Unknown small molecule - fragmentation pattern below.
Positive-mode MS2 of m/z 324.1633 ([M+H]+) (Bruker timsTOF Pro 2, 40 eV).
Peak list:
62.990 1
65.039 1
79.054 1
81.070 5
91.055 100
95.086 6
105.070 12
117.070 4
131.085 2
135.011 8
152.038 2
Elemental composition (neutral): C17H25NO3S. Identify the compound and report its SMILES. CC(C(=O)NC1CCCCC1Cc1ccccc1)S(C)(=O)=O.
